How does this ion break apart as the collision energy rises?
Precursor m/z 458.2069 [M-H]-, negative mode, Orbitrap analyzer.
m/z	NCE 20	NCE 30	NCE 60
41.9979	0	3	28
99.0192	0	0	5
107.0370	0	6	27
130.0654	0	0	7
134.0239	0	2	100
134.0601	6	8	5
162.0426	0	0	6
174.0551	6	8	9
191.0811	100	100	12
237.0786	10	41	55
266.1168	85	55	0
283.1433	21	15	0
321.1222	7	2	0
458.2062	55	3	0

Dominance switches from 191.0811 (C10H11N2O2-) to 134.0239 (C7H4NO2-) across the collision energy range.
Which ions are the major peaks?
283.1433 C17H19N2O2-; 266.1168 C17H16NO2-; 237.0786 C15H11NO2-; 191.0811 C10H11N2O2-; 134.0239 C7H4NO2-; 107.0370 C6H5NO-; 41.9979 CNO-
Molecular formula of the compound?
C27H29N3O4
Structure, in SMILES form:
CCOc1ccc(NC(=O)C(Cc2ccccc2)NC(=O)CNC(=O)c2ccc(C)cc2)cc1
